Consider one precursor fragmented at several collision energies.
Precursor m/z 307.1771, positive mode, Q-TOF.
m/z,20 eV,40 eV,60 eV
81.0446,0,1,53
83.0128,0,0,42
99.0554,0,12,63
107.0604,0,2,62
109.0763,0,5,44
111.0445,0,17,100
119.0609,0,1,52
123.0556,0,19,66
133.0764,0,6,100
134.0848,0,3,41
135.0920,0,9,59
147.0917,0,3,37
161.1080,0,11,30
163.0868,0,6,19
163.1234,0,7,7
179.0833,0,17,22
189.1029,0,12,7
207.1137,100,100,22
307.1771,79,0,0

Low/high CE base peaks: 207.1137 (C11H15N2O2+) / 111.0445 (C6H7O2+).
How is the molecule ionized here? [M+H]+. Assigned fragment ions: 207.1137 C11H15N2O2+; 189.1029 C11H13N2O+; 179.0833 C9H11N2O2+; 163.0868 C9H11N2O+; 161.1080 C10H13N2+; 147.0917 C9H11N2+; 135.0920 C8H11N2+; 134.0848 C8H10N2+. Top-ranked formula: C15H22N4O3. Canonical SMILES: CCn1ccnc1C1OCCCC1C(=O)N1CCNC(=O)C1.
